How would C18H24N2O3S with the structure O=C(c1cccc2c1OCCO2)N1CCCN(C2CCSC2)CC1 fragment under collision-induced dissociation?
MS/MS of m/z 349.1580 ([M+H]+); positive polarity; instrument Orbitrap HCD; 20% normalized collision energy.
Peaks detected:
mz,intensity,formula
349.1576,999,C18H25N2O3S+
163.0388,263,C9H7O3+
220.0968,90,C12H14NO3+
263.1386,51,C14H19N2O3+
